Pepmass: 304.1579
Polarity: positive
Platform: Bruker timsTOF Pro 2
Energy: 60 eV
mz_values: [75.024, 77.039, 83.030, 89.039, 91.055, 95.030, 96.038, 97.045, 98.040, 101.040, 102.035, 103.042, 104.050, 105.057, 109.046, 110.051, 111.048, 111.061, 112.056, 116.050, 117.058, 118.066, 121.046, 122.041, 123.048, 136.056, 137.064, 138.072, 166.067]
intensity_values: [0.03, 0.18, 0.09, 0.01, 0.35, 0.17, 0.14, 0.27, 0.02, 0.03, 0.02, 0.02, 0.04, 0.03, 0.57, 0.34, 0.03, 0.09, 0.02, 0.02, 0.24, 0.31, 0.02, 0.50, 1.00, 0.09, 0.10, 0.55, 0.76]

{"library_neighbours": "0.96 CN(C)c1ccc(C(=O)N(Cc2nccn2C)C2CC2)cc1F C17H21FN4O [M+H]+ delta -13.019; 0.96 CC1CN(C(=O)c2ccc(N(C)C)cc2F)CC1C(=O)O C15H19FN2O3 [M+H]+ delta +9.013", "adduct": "[M+H]+", "neutral_mass": "303.1495", "formula": "C15H18FN5O", "precursor_ion": "C15H19FN5O+", "smiles": "CN(C)c1ccc(C(=O)Nc2nnc(C3CC3)n2C)cc1F"}
